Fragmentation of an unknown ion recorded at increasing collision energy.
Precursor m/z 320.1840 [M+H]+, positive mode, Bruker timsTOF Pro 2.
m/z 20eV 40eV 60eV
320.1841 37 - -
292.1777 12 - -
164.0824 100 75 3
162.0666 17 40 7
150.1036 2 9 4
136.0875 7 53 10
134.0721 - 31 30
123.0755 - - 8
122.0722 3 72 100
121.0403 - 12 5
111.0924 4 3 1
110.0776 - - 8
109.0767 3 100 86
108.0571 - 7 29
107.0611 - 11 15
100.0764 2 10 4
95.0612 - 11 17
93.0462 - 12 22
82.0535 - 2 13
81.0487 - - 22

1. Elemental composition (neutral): C14H21N7O2
2. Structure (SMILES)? Cc1c(C(=O)N2CC(O)C(N(C)C)C2)nnn1-c1ccn(C)n1
